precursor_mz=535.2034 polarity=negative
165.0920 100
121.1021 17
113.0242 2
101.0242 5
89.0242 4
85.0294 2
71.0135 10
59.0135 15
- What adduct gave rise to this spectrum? [M+HCOO]-
- Top-ranked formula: C22H34O12
- Ion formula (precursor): C23H35O14-
- Major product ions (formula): 165.0920 C10H13O2-, 121.1021 C9H13-, 59.0135 C2H3O2-
- Are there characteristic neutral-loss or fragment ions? 113.0242 = hexuronic-acid or hexose ring fragment; 59.0135 = acetate or sugar cross-ring ion
- Assigned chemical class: Carbohydrates and carbohydrate conjugates
- NP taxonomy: Terpenoids > Monoterpenoids
- Groups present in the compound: ester, alcohol, glycoside
- Putative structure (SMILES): C(=O)(OC1OC(COC2OC(CO)C(O)C(O)C2O)C(O)C(O)C1O)C1=C(C)C=CCC1(C)C
- Compound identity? jasminoside R
- Has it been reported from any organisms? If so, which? Gardenia jasminoides
- Instrument: Orbitrap ID-X
- Which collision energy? NCE 60
